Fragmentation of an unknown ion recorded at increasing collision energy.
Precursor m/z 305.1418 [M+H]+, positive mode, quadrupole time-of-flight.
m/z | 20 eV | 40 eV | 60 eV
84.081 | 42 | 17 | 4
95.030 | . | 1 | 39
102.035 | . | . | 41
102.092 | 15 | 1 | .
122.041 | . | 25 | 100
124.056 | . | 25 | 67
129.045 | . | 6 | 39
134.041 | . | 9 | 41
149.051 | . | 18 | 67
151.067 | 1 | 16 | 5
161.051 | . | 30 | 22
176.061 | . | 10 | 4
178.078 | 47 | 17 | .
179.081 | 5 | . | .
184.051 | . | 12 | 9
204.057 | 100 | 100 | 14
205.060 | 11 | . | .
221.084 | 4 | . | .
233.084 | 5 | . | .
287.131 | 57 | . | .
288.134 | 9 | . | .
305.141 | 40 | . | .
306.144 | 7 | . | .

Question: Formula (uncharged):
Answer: C15H17FN4O2
Question: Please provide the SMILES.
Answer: O=C(NCC1CC(O)C1)Nc1cnn(-c2ccccc2F)c1
Question: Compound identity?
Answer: 1-[1-(2-fluorophenyl)-1H-pyrazol-4-yl]-3-[(3-hydroxycyclobutyl)methyl]urea
